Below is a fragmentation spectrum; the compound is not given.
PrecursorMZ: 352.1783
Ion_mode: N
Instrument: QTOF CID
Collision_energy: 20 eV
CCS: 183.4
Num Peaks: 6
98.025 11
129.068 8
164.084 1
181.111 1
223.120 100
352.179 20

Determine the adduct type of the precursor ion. [M-H]-. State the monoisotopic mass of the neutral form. 353.1852. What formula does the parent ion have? C19H22N5O2-. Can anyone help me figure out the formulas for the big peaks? 223.120 C10H15N4O2-; 129.068 C5H9N2O2-; 98.025 C4H4NO2-. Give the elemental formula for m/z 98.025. C4H4NO2-. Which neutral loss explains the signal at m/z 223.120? C9H7N. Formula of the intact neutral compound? C19H23N5O2. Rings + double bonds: 11. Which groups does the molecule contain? amide, benzene ring, indole, pyrazole. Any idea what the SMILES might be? C(c1c[nH]c2ccccc12)C(NC(C)=O)C(=O)N(C)Cc1cnn(C)c1. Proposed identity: 2-acetamido-3-(1H-indol-3-yl)-N-methyl-N-[(1-methyl-1H-pyrazol-4-yl)methyl]propanamide.
